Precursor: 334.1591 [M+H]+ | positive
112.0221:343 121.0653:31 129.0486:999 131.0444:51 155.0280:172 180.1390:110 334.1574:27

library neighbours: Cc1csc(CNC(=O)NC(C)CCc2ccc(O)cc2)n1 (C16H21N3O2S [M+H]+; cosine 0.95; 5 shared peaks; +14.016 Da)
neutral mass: 333.1511
formula: C17H23N3O2S
fragments: 155.0280 C6H7N2OS+, 129.0486 C5H9N2S+, 112.0221 C5H6NS+
groups: methoxy; urea; benzene ring; thiazole
smiles: c1cc(OC)ccc1CCC(C)NC(=O)NCc1nc(C)cs1
instrument: Bruker timsTOF Pro 2
collision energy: 20 eV
ccs: 174.9
